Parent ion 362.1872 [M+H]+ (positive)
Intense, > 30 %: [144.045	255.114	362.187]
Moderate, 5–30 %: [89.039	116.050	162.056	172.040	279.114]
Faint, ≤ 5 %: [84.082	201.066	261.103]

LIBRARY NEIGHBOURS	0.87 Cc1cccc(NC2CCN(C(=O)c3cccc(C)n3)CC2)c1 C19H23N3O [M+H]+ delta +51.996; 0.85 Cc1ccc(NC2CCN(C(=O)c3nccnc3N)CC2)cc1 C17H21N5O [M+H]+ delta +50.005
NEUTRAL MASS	361.1790
CANDIDATE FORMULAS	C22H23N3O2 (+2.5 ppm), C14H27N5O4S (+4.3 ppm), C20H22F3N3 (+9.3 ppm); 57 CHNOPSFCl formulas within 10 ppm
FORMULA	C22H23N3O2
SMILES	Cc1ccccc1NC1CCN(C(=O)c2cc(=O)c3ccccc3[nH]2)CC1
INSTRUMENT	Bruker timsTOF Pro 2
COLLISION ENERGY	20/40/60 eV combined
CCS	182.7
